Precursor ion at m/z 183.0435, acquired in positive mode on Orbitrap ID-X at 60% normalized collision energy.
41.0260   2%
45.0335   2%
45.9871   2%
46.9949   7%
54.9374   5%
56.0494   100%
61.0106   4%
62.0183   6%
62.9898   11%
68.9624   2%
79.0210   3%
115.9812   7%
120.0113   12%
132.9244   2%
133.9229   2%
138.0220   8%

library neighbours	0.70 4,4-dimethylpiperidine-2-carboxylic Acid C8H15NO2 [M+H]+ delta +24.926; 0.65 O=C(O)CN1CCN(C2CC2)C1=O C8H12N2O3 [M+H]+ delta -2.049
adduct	[M+H]+
formula	C4H10N2O4S
class	Organosulfonic acids and derivatives
smiles	NC(=O)CNCCS(=O)(=O)O
